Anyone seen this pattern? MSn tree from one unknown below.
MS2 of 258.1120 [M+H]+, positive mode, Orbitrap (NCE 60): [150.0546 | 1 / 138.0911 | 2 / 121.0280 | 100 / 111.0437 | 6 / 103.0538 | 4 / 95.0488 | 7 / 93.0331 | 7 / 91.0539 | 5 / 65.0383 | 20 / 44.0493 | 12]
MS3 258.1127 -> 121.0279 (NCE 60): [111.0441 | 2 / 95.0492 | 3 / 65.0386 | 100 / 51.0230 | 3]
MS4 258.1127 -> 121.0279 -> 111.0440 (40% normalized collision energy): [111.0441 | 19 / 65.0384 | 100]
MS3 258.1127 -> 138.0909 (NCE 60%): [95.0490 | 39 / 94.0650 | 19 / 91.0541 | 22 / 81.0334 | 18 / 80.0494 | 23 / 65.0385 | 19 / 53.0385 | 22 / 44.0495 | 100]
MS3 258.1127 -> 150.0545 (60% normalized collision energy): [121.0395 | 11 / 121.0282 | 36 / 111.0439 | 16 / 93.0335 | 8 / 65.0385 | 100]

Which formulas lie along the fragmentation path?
C15H16NO3+ -(C8H11NO)-> C7H5O2+
C15H16NO3+ -(C7H4O2)-> C8H12NO+
C15H16NO3+ -(C7H8O)-> C8H8NO2+
FORMULA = C15H15NO3
SMILES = O=C(c1ccccc1O)N1CCC(c2ccco2)C1
